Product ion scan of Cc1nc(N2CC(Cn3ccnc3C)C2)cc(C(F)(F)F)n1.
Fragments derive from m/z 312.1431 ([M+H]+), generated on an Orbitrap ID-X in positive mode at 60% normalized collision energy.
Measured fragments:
# m/z,Intensity,annotation
41.0384,17,C3H5+
70.0648,13,C4H8N+
82.0647,29,
83.0599,25,C4H7N2+
94.0649,12,C6H8N+
95.0599,26,C5H7N2+
123.0912,100,C7H11N2+
161.0318,64,C6H4F3N2+
190.0581,14,C7H7F3N3+
230.0897,15,C10H11F3N3+
